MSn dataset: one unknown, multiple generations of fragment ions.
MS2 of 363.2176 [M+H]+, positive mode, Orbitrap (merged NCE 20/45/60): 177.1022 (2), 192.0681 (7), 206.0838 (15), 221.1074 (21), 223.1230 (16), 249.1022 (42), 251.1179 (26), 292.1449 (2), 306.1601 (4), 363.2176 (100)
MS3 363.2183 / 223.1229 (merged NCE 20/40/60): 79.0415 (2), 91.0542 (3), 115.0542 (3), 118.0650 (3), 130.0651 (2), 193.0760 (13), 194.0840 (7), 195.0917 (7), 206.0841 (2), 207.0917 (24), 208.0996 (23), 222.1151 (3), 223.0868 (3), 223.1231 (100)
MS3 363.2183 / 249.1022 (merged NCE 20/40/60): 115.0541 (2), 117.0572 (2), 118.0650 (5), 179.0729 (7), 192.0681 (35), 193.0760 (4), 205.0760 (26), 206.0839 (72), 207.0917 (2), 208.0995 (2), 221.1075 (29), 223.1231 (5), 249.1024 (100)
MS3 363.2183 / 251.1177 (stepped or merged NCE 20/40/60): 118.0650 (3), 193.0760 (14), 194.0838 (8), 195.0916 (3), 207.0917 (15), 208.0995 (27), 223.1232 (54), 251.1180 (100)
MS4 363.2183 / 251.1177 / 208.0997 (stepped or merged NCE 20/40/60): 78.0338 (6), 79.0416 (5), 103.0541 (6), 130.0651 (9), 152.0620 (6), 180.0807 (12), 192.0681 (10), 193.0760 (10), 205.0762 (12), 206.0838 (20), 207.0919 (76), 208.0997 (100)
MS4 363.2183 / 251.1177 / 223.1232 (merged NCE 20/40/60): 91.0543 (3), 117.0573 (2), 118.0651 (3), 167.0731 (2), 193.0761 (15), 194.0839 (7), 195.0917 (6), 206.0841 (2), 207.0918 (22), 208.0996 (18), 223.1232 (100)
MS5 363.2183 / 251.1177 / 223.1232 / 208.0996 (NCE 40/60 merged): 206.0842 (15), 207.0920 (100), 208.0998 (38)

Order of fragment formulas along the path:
C22H27N4O+, minus C7H12N2O gives C15H15N2+
C22H27N4O+, minus C6H14N2 gives C16H13N2O+
C22H27N4O+, minus C6H12N2 gives C16H15N2O+, minus C2H3O gives C14H12N2+
C22H27N4O+, minus C6H12N2 gives C16H15N2O+, minus CO gives C15H15N2+, minus CH3 gives C14H12N2+
FORMULA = C22H26N4O
SMILES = CCc1ccc(-c2cn3cc(C(=O)N4CCCN(C)CC4)ccc3n2)cc1
NAME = 1-[2-(4-ETHYLPHENYL)IMIDAZO[1,2-A]PYRIDINE-6-CARBONYL]-4-METHYL-1,4-DIAZEPANE
